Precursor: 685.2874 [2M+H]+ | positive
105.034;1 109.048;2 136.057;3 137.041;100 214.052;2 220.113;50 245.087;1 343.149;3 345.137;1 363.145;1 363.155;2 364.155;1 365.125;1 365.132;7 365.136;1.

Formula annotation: C16H23FN2O3S. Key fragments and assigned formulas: 220.113 C13H15FNO+. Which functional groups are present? amide; sulfonamide; benzene ring; piperidine; aryl fluoride. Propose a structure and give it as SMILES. CCN(C1CCN(C(=O)c2cc(C)ccc2F)CC1)S(C)(=O)=O. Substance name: N-ethyl-N-[1-(2-fluoro-5-methylbenzoyl)piperidin-4-yl]methanesulfonamide. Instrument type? Bruker timsTOF Pro 2. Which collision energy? 60 eV. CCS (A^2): 255.5.
